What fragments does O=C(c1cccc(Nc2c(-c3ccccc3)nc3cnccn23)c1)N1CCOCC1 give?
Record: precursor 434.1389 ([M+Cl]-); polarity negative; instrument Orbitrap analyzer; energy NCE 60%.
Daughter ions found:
{"peak_mz": [398.1614, 208.0745, 209.0814, 285.1134, 121.0294],
 "height": [100.0, 30.9, 15.0, 14.7, 10.2],
 "ann": ["C23H20N5O2-", "C12H8N4-", "", "", ""]}
